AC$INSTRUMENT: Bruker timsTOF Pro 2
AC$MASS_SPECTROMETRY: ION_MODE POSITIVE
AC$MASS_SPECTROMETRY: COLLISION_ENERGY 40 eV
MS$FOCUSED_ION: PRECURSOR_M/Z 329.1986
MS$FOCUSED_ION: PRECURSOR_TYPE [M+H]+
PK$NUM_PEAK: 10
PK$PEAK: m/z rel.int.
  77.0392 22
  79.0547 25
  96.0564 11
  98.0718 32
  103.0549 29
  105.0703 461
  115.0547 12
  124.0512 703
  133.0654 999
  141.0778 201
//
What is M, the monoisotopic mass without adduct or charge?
328.1899
Composition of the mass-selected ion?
C18H25N4O2+
What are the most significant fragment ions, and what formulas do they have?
141.0778 C5H9N4O+, 133.0654 C9H9O+, 124.0512 C5H6N3O+, 105.0703 C8H9+, 98.0718 C4H8N3+
Formula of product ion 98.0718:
C4H8N3+
Interpret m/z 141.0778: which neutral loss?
C13H16O
Diagnostic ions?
77.0392 = phenyl
What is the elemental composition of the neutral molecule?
C18H24N4O2
What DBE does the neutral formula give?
9
Q: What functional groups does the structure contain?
urea, benzene ring, pyrazole
Which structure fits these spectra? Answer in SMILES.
Cc1cc(NC(=O)NC2CCOc3ccccc32)n(C(C)(C)C)n1
